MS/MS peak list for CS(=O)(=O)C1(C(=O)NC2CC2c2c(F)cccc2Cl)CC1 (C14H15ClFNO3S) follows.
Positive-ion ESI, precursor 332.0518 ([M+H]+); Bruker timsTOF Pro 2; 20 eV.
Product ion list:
- pic 147.011 / 999 (C5H7O3S+)
- pic 332.053 / 260 (C14H16ClFNO3S+)
- pic 169.022 / 122 (C9H7ClF+)
- pic 314.042 / 120 (C14H14ClFNO2S+)
- pic 143.006 / 46 (C7H5ClF+)
- pic 253.068 / 35
- pic 187.032 / 27
- pic 176.038 / 20 (C6H10NO3S+)
Ion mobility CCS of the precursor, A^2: 171.3
